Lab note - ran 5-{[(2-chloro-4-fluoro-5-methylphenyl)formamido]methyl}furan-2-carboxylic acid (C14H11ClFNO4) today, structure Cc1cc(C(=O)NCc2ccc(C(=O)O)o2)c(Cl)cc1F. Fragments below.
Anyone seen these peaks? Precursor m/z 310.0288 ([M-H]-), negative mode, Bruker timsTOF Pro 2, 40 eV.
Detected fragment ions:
- HIGH [above 30% of base peak]: 176.052,202.069
- MID [5-30%]: 94.031,230.062
- LOW [below 5%]: 94.028,127.055,164.049,186.015,186.038,199.045,212.054,230.056
